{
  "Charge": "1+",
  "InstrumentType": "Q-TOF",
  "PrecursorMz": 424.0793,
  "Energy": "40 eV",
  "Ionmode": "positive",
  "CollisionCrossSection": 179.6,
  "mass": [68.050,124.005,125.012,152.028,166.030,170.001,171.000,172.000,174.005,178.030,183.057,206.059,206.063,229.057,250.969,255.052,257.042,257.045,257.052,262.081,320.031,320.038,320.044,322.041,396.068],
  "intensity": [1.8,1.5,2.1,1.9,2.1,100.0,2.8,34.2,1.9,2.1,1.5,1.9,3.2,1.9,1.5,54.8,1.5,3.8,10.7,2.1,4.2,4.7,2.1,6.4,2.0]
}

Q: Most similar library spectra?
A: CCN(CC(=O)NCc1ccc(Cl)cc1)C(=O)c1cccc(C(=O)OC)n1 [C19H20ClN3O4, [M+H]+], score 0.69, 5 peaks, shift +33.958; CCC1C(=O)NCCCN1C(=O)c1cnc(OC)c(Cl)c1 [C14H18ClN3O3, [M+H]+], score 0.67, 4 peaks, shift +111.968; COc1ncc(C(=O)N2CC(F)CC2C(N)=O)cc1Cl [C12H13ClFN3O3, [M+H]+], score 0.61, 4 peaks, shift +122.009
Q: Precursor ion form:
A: [M+Na]+
Q: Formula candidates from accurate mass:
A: C12H20FN3O9S (-0.9 ppm), C18H16ClN5O4 (+2.5 ppm), C12H16F4N5O4P (+6.2 ppm), C9H23ClF2N5O4PS (+8.9 ppm); 181 CHNOPSFCl formulas within 10 ppm
Q: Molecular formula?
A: C18H16ClN5O4
Q: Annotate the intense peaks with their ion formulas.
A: 322.041 C17H9ClN3O2+; 170.001 C7H5ClNO2+
Q: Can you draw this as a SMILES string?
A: CN(Cc1cc([N+](=O)[O-])ccc1Cl)C(=O)CCn1nnc2ccccc2c1=O
